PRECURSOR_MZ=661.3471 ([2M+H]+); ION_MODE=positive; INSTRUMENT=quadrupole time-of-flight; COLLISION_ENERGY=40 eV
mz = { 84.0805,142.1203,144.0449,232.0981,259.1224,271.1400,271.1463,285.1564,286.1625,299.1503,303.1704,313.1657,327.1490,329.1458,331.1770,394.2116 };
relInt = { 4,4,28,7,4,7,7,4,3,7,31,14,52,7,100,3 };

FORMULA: C17H22N4O3
SMILES: COCC1CN(C(=O)c2cccc(-n3ccnn3)c2)CC(C)(C)O1
NAME: 6-(methoxymethyl)-2,2-dimethyl-4-[3-(1H-1,2,3-triazol-1-yl)benzoyl]morpholine
